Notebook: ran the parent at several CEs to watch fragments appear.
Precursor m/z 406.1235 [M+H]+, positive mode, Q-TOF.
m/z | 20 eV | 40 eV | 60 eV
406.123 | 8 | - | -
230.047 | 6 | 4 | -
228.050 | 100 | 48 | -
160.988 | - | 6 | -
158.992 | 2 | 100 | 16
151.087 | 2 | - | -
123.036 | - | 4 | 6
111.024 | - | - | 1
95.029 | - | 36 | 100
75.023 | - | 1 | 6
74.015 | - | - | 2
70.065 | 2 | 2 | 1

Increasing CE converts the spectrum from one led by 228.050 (C10H11FNO2S+) to one led by 95.029 (C6H4F+).
Fragments: 228.050 C10H11FNO2S+, 158.992 C6H4FO2S+, 95.029 C6H4F+
Formula: C19H20FN3O4S
Smiles: CC(=O)Nc1ccc(NC(=O)C2CCCN2S(=O)(=O)c2ccc(F)cc2)cc1
